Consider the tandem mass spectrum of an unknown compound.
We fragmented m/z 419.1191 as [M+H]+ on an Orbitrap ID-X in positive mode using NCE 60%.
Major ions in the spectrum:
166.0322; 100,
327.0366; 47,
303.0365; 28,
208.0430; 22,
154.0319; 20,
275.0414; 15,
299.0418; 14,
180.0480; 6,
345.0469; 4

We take [M+H]+, so the intact neutral weighs 419.1191 - 1.0073 = 418.1118 Da.
Elemental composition C21H23ClN2O3S (+0.1 ppm, RDBE 11), picked from 119 formulas within 5 ppm.
Breaking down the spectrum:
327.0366 C17H12ClN2OS+, loss of C4H12O2
303.0365 C15H12ClN2OS+, loss of C6H12O2
208.0430 C10H10NO2S+, loss of C11H14ClNO
166.0322 C8H8NOS+, loss of C13H16ClNO2
154.0319 C7H8NOS+, loss of C14H16ClNO2
This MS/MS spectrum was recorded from O(C(=O)CC1N=C(c2ccc(Cl)cc2)c2c(sc(C)c2C)NC1=O)C(C)(C)C, which has the formula C21H23ClN2O3S.
